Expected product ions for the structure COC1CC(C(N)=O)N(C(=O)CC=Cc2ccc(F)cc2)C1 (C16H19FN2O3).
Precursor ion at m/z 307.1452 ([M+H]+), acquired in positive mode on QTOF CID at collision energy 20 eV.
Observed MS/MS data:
68.050 0.04 <C4H6N+>
100.076 1.00 <C5H10NO+>
135.061 0.05 <C9H8F+>
145.098 0.02 <C6H13N2O2+>
262.124 0.46 <C15H17FNO2+>
307.145 0.02 <C16H20FN2O3+>
CCS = 240.1
